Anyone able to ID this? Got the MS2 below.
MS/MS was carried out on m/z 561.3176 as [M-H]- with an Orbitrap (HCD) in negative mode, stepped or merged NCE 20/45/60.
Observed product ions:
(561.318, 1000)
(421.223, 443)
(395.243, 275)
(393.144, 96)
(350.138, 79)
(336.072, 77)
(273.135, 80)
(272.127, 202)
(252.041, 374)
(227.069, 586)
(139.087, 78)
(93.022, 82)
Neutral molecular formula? C31H42N6O4
SMILES: CCN1C(C)(C)CC(Oc2ccc(C(=O)Nc3ccc(NC(=O)Nc4cc(C(C)(C)C)on4)cc3)nc2)CC1(C)C
